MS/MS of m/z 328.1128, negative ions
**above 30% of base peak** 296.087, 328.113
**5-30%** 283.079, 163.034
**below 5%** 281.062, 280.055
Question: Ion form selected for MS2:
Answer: [M-H]-
Question: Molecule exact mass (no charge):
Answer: 329.1198
Question: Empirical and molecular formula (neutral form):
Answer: C17H19N3O2S
Question: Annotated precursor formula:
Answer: C17H18N3O2S-
Question: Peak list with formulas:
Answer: 296.087 C16H14N3OS-, 163.034 C8H7N2S-
Question: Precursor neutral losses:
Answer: CH4O (methanol) to 296.087
Question: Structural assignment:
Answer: COCC(Nc1ncnc2scc(C)c12)c1cccc(OC)c1
Question: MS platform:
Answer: Bruker timsTOF Pro 2
Question: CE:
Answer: 20 eV
Question: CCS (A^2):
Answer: 181.9
